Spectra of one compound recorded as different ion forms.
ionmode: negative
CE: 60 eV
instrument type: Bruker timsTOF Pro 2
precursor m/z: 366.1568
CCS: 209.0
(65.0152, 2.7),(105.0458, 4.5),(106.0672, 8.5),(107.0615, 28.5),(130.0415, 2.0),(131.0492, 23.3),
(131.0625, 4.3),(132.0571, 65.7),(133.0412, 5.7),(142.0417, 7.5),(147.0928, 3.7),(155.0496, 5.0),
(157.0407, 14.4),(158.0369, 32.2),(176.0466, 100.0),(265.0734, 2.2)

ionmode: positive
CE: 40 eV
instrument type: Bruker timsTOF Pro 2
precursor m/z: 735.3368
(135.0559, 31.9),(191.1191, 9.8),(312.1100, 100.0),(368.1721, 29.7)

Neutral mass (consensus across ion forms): 367.1641 from 366.1568 as [M-H]-, 367.1648 from 735.3368 as [2M+H]+
Q: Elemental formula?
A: C19H21N5O3
Q: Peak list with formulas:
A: from the [2M+H]+ precursor, 368.1721 C19H22N5O3+, 312.1100 C15H14N5O3+, 191.1191 C11H15N2O+, 135.0559 C7H7N2O+
Q: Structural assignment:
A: CC(C)(C)n1nc(C(=O)Nc2ccc(-c3noc(=O)[nH]3)cc2)cc1C1CC1
